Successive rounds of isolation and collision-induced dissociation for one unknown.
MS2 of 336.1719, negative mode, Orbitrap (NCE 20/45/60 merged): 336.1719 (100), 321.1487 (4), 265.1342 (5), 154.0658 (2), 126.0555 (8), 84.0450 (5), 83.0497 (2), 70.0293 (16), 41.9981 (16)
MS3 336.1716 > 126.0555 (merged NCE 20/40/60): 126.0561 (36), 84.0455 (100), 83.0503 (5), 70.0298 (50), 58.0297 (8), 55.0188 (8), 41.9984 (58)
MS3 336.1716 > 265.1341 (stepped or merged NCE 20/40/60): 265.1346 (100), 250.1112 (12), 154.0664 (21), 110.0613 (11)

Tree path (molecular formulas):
C20H22N3O2- -(C14H14N2)-> C6H8NO2-
C20H22N3O2- -(C3H5NO)-> C17H17N2O-
Adduct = [M-H]-
Formula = C20H23N3O2
Smiles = CC(NC(=O)C1(C)CCC(=O)NC1)c1ccc(-c2cccnc2)cc1
